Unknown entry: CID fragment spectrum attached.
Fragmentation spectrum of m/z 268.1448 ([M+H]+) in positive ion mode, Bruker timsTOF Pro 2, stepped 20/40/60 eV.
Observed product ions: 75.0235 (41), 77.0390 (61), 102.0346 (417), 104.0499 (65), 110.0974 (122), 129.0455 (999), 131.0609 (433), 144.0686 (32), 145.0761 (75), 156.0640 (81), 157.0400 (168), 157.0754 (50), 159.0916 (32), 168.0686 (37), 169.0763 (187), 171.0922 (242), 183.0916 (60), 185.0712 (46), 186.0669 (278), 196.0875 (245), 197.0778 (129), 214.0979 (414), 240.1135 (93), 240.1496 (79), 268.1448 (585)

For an [M+H]+ ion, the uncharged species has mass 268.1448 - 1.0073 = 267.1375 Da.
Mass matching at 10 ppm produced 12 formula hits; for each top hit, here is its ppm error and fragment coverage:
C16H17N3O +1.4 ppm, 95%
C8H21N5O3S +3.8 ppm, 46%
C14H22NO2P -4.8 ppm, 40%
C9H14FN9 +7.1 ppm, 83%
The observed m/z 240.1496 matches C15H18N3+, which is contained in C16H17N3O and absent from C9H14FN9.
With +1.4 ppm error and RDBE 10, C16H17N3O fits the fragments better than the alternatives.
Assigned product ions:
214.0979 C12H12N3O+, loss of C4H6
196.0875 C12H10N3+, loss of C4H8O
186.0669 C10H8N3O+, loss of C6H10
131.0609 C8H7N2+, loss of C8H11NO
129.0455 C8H5N2+, loss of C8H13NO
Assign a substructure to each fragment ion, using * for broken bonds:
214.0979 *N(C(=O)c1cnc2ccccc2n1)C1CC1
186.0669 *CN(*)C(=O)c1cnc2ccccc2n1
131.0609 *c1cnc2ccccc2n1
129.0455 *c1cnc2ccccc2n1
The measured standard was N-cyclopropyl-N-(cyclopropylmethyl)quinoxaline-2-carboxamide (C16H17N3O), SMILES O=C(c1cnc2ccccc2n1)N(CC1CC1)C1CC1.
